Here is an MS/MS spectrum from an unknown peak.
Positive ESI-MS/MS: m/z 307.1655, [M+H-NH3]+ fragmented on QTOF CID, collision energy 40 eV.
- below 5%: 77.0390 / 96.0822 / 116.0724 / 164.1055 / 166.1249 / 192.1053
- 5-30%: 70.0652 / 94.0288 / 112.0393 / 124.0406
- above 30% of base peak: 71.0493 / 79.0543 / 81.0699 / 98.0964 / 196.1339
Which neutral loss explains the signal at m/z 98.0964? C10H11NO4. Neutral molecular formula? C16H25N3O4. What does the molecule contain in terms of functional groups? amide. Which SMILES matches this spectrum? NC(=O)C1CC1C(=O)NCCC1(CNC(=O)C2CCCO2)CC1. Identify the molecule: rac-(1R,2S)-N1-[2-(1-{[(oxolan-2-yl)formamido]methyl}cyclopropyl)ethyl]cyclopropane-1,2-dicarboxamide.
